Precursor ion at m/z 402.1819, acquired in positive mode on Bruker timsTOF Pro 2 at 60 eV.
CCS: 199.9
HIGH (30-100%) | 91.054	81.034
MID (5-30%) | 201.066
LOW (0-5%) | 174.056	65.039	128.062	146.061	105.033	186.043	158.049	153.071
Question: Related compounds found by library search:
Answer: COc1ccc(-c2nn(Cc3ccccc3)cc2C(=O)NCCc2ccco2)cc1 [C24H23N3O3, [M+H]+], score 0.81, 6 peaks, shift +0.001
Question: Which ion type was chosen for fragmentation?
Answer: [M+H]+
Question: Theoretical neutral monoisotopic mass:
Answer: 401.1739
Question: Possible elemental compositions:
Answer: C24H23N3O3 (+1.7 ppm), C17H20FN9O2 (+5.5 ppm), C17H34ClFNO2PS (+6.4 ppm), C16H24FN5O6 (+8.9 ppm), C16H30F3N3OS2 (-9.0 ppm); 101 CHNOPSFCl formulas within 10 ppm
Question: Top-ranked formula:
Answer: C24H23N3O3
Question: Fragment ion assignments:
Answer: 201.066 C11H9N2O2+; 91.054 C7H7+; 81.034 C5H5O+
Question: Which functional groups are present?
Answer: amide, methoxy, benzene ring, furan, pyrazole
Question: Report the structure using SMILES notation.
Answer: COc1ccc(-c2nn(Cc3ccccc3)cc2C(=O)N(C)Cc2ccco2)cc1
